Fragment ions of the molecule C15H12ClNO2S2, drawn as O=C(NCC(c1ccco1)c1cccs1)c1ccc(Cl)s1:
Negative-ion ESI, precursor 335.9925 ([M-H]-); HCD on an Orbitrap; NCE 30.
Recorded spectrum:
strong (>30%): 116.9564 163.0214
medium (5-30%): 41.9980 135.0266
weak (<5%): 80.9798 159.9622
